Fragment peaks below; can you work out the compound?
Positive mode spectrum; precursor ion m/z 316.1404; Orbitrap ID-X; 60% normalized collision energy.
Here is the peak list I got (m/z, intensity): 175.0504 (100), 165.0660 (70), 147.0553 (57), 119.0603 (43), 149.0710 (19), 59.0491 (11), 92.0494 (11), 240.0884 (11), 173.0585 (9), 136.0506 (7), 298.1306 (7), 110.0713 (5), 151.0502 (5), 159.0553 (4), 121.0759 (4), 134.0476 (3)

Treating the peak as [M+H]+ leaves a neutral of 316.1404 - 1.0073 = 315.1331 Da.
Entry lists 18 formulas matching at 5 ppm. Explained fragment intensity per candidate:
C15H17N5O3 -0.1 ppm, 100%
C12H21ClF3N3O +1.9 ppm, 53%
C10H18ClN9O +2.7 ppm, 96%
C9H18N9O2P +3.2 ppm, 98%
C12H18FN5O4 -3.7 ppm, 66%
C15H17N5O3 is favoured by the fragmentation data (-0.1 ppm; RDBE 10).
Here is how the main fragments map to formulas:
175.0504 C9H7N2O2+, loss of C6H11N3O
149.0710 C8H9N2O+, loss of C7H9N3O2
147.0553 C8H7N2O+, loss of C7H11N3O2
119.0603 C7H7N2+, loss of C8H11N3O3
59.0491 C3H7O+, loss of C12H11N5O2
Cleaved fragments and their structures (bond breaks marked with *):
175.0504 *C(=O)c1ccc2c(c1)[nH]c(=O)n2C
149.0710 *c1ccc2c(c1)[nH]c(=O)n2C
147.0553 *c1ccc2c(c1)[nH]c(=O)n2C
59.0491 *CCOC
Compound: COCCn1ccc(NC(=O)c2ccc3c(c2)[nH]c(=O)n3C)n1; Formula: C15H17N5O3
